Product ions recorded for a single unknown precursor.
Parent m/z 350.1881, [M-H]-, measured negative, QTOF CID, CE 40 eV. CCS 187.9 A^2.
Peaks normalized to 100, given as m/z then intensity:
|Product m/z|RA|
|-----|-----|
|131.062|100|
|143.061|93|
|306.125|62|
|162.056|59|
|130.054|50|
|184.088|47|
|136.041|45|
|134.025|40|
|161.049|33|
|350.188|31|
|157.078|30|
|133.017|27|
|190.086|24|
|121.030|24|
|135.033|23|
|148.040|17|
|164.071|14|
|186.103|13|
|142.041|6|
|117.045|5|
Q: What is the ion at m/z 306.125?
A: C18H16N3O2-
Q: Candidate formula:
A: C21H25N3O2
Q: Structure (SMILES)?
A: c12ccccc1[nH]c(C1CCCN1Cc1ccc(OC)c(OCC)c1)n2
Q: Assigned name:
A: 2-{1-[(3-ethoxy-4-methoxyphenyl)methyl]pyrrolidin-2-yl}-1H-1,3-benzodiazole
